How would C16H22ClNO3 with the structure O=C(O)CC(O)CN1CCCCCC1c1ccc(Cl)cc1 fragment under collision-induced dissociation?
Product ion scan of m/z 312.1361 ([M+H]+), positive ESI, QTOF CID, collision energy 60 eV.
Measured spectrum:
+ below 5%: 84.045	103.055	127.055	130.078	149.016 | ++ 5-30%: 89.039	99.000	128.063	129.070	151.032 | +++ above 30% of base peak: 115.055	116.062	125.016
